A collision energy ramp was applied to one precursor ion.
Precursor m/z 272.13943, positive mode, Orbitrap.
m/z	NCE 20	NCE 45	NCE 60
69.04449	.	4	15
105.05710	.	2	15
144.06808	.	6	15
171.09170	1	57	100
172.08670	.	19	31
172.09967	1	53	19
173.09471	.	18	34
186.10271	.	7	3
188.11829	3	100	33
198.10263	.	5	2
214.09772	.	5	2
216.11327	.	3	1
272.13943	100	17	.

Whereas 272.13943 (C15H18N3O2+) is the most intense fragment under gentle conditions, 171.09170 (C11H11N2+) prevails under harsh ones.
adduct	[M+H]+
fragments	188.11829 C11H14N3+; 173.09471 C10H11N3+; 172.09967 C11H12N2+; 172.08670 C10H10N3+; 171.09170 C11H11N2+; 144.06808 C9H8N2+; 69.04449 C3H5N2+
formula	C15H17N3O2
smiles	CC(NC(=O)C1(O)CC1)c1ccc(-n2ccnc2)cc1
